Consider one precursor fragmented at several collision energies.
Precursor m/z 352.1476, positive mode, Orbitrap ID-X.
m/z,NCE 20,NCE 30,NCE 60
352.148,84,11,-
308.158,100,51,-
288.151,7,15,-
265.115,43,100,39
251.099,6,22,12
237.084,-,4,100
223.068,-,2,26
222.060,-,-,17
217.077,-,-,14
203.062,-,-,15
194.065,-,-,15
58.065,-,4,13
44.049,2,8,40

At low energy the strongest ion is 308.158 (C16H20F2N3O+), but at high energy 237.084 (C12H11F2N2O+) outgrows it.
Precursor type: [M+H]+. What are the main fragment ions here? 308.158 C16H20F2N3O+; 288.151 C16H19FN3O+; 265.115 C14H15F2N2O+; 251.099 C13H13F2N2O+; 237.084 C12H11F2N2O+; 223.068 C11H9F2N2O+; 222.060 C11H8F2N2O+; 217.077 C12H10FN2O+. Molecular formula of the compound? C17H19F2N3O3. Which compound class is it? Organoheterocyclic compounds > Quinolines and derivatives > Quinoline carboxylic acids. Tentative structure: c1(F)cc2c(=O)c(C(=O)O)cn(CC)c2c(F)c1N1CCNC(C)C1. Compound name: lomefloxacin.
